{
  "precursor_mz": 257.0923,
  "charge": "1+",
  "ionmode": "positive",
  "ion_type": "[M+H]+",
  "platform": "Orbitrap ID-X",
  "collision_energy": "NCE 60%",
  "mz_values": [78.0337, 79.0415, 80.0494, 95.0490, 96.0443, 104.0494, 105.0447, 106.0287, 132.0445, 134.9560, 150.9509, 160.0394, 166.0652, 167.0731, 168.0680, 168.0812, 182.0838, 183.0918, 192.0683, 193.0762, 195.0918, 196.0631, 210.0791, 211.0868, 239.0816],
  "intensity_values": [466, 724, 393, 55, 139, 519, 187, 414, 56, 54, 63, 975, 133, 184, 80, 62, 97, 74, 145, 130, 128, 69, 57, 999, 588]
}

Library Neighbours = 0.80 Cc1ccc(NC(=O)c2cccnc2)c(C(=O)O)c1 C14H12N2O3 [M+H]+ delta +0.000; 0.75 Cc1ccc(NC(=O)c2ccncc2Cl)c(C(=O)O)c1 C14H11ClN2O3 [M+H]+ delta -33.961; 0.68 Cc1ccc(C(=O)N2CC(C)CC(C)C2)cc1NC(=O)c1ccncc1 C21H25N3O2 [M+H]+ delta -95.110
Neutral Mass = 256.0848
Formula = C14H12N2O3
Fragments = 211.0868 C13H11N2O+, 160.0394 C9H6NO2+, 79.0415 C5H5N+
Neutral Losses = CH2O2 (formic acid (or H2O + CO)) to 211.0868
Smiles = Cc1cccc(C(=O)O)c1NC(=O)c1ccncc1
Name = 3-methyl-2-(pyridine-4-amido)benzoic acid
